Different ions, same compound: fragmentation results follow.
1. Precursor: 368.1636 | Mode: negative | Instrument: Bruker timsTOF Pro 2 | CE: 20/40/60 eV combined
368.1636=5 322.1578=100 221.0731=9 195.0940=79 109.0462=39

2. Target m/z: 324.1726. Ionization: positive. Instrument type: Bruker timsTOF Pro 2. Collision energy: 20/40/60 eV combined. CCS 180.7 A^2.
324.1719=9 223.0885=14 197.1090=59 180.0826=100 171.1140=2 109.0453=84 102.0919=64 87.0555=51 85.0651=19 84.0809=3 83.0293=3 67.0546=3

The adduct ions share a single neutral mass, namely 323.1654 from 368.1636 as [M+HCOO]-; 323.1653 from 324.1726 as [M+H]+.
Formula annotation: C16H22FN3O3
Annotated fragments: from the [M+HCOO]- precursor, 322.1578 C16H21FN3O3-, 221.0731 C11H10FN2O2-, 195.0940 C10H12FN2O-, 109.0462 C7H6F-
Any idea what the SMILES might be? O=C(Cc1ccc(F)cc1)NCCNC(=O)NCC1CCCO1
